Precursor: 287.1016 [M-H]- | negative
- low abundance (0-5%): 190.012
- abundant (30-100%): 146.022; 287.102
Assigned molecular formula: C13H15F3N2O2
Parent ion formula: C13H14F3N2O2-
Anyone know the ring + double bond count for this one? 6
Structure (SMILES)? O=C(NCC1CCCOC1)c1ccc(C(F)(F)F)nc1
Instrument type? Orbitrap ID-X
Collision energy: NCE 20
